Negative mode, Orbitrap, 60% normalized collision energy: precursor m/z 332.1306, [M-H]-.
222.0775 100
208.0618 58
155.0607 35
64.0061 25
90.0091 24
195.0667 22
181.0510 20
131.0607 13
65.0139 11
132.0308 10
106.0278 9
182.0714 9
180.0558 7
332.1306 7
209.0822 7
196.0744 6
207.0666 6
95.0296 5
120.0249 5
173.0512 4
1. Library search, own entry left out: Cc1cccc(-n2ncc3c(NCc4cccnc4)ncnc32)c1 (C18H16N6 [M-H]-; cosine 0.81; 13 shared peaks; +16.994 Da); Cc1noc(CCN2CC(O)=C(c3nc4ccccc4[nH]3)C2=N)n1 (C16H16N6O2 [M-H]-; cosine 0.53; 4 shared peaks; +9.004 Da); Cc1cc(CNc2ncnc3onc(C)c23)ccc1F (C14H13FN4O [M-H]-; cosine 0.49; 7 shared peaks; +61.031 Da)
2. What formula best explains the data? C19H16FN5
3. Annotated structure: Cc1ccccc1-n1ncc2c(NCc3ccc(F)cc3)ncnc21
